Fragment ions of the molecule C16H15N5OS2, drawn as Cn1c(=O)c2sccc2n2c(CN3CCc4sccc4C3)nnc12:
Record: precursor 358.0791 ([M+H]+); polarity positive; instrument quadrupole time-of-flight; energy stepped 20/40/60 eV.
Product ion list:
short, ≤ 5 %:
123.0278 [C7H7S+],358.0802 [C16H16N5OS2+]
medium, 5–30 %:
154.0486,219.0351 [C9H7N4OS+]
tall, > 30 %:
152.0534 [C8H10NS+]
CCS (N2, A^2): 184.1
